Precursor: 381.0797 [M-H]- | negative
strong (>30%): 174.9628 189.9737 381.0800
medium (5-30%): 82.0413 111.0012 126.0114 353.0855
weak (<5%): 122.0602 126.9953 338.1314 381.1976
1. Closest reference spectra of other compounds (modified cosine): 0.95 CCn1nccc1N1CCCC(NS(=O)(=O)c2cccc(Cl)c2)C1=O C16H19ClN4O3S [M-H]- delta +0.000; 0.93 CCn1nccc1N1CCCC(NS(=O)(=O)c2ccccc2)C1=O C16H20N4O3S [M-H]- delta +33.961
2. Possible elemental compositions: C16H19ClN4O3S (+0.9 ppm), C22H19FOS2 (+2.2 ppm), C15H24Cl2N2O3S (-3.9 ppm), C10H19Cl2F3N6O2 (-7.6 ppm), C10H17F3N2O10 (+9.0 ppm); 181 CHNOPSFCl formulas within 10 ppm
3. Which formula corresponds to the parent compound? C16H19ClN4O3S
4. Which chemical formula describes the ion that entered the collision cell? C16H18ClN4O3S-
5. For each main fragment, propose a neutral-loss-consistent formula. 189.9737 C6H5ClNO2S-; 174.9628 C6H4ClO2S-; 111.0012 C6H4Cl-
6. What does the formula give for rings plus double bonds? 9
7. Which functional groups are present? lactam; sulfonamide; benzene ring; pyrazole; aryl chloride
8. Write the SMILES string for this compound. CCn1nccc1N1CCCC(NS(=O)(=O)c2ccc(Cl)cc2)C1=O
9. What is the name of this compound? 4-chloro-N-[1-(1-ethyl-1H-pyrazol-5-yl)-2-oxopiperidin-3-yl]benzene-1-sulfonamide
10. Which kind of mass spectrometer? Bruker timsTOF Pro 2
11. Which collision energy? 20/40/60 eV combined
12. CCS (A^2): 184.6
